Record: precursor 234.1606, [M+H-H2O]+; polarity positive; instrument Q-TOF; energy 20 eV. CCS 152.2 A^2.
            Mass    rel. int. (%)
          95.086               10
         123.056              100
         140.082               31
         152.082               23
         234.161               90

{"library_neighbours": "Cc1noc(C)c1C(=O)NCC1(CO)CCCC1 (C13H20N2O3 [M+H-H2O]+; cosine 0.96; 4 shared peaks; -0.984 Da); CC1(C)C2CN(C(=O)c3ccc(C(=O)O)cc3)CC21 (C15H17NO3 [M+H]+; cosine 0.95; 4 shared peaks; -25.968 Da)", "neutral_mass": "251.1634", "candidate_formulas": "C13H21N3O2 (+2.0 ppm), C11H26NO3P (-4.5 ppm), C12H26ClNO2 (-5.2 ppm), C8H22ClN7 (+5.4 ppm); 5 CHNOPSFCl formulas within 10 ppm", "formula": "C13H21N3O2", "precursor_ion": "C13H20N3O+", "smiles": "Cc1cc(C(=O)NCC2CCCCC2O)nn1C"}
